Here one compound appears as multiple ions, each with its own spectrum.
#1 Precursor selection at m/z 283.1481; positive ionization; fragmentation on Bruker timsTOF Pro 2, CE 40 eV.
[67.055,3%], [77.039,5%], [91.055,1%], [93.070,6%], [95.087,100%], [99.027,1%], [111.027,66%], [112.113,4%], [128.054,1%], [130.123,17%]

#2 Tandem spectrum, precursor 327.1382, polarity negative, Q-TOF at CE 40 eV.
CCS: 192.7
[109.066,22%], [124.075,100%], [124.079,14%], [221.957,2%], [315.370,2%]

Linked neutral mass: 282.1408 from 283.1481 as [M+H]+; 282.1400 from 327.1382 as [M+HCOO]-
FORMULA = C14H22N2O2S
FRAGMENTS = from the [M+HCOO]- precursor, 124.075 C7H10NO-; 109.066 C7H9O-
SMILES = O=C(NCCc1cccs1)NC1CCCCC1CO
